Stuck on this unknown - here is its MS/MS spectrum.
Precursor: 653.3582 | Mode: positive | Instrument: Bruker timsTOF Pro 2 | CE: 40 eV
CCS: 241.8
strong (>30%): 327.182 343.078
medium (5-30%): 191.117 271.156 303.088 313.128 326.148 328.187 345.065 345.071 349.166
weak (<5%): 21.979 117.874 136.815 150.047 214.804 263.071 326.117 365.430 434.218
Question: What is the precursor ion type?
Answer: [2M+H]+
Question: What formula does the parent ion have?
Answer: C36H45N8O4+
Question: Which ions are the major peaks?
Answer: 327.182 C18H23N4O2+, 271.156 C15H19N4O+, 191.117 C11H15N2O+
Question: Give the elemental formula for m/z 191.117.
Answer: C11H15N2O+
Question: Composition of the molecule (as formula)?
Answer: C18H22N4O2
Question: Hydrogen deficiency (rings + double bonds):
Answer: 10
Question: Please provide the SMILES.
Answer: CCn1cc(CC(=O)N2CC(C)C(=O)N(C)c3ccccc32)cn1
